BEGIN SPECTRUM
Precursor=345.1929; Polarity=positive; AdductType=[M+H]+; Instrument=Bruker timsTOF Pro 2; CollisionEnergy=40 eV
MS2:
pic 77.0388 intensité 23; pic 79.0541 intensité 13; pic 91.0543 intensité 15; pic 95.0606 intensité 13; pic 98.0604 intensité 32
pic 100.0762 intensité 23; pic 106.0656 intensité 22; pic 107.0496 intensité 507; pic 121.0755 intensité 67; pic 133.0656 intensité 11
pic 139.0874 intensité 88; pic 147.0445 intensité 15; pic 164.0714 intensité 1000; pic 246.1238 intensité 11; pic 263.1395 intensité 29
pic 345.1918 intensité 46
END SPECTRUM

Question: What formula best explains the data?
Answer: C18H24N4O3
Question: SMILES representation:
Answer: Cc1cnn(CC2CN(Cc3cccc(OCC(N)=O)c3)CCO2)c1
